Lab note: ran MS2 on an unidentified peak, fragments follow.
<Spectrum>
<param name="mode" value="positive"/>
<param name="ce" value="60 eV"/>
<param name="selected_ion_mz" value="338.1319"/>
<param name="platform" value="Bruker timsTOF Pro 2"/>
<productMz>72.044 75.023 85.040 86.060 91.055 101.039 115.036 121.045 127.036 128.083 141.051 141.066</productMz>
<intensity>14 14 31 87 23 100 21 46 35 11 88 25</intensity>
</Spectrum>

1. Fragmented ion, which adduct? [M+H]+
2. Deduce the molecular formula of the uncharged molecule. C16H17F2N3O3
3. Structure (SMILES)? Cc1nnc(C2CN(C(=O)CCc3cccc(F)c3F)CCO2)o1
